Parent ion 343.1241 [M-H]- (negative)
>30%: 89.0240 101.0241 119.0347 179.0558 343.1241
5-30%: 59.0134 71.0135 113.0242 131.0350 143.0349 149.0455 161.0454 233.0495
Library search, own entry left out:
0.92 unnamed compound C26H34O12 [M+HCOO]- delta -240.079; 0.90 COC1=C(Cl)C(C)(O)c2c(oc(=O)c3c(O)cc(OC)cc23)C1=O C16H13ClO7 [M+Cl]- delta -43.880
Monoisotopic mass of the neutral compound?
344.1307
Chemical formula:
C17H20N4O2S
Report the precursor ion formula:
C17H19N4O2S-
rdbe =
10
Substructures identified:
amide; aniline nitrogen; benzene ring; thiazole
Which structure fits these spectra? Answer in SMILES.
C1CCCCC1C(=O)Nc1sc(Nc2ccccc2)nc1C(N)=O
Instrument:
Orbitrap ID-X
Energy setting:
NCE 20
